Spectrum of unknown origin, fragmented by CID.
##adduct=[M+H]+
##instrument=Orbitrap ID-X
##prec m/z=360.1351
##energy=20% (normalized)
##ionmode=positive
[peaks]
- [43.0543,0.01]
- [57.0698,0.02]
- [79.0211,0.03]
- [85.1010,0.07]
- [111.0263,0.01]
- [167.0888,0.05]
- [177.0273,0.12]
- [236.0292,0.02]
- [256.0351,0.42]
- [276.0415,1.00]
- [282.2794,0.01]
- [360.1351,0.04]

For [M+H]+ the neutral molecule weighs 360.1351 - 1.0073 = 359.1278.
Of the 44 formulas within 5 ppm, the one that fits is C16H20F3N3OS (-0.3 ppm, RDBE 7).
So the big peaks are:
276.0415 C10H9F3N3OS+, loss of C6H12
256.0351 C10H8F2N3OS+, loss of C6H13F
177.0273 C6H4F3N2O+, loss of C10H17NS
167.0888 C10H15S+, loss of C6H6F3N3O
85.1010 C6H13+, loss of C10H8F3N3OS
Rough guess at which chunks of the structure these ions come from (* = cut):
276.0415 *c1sccc1NC(=O)c1cn(C)nc1C(F)(F)F
177.0273 *C(=O)c1cn(C)nc1C(F)(F)F
167.0888 *c1ccsc1C(C)CC(C)C
85.1010 *C(C)CC(C)C
Annotated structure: Penthiopyrad (C16H20F3N3OS), CC(C)CC(C)c1sccc1NC(=O)c1cn(C)nc1C(F)(F)F
Chemical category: Organoheterocyclic compounds > Azoles > Pyrazoles
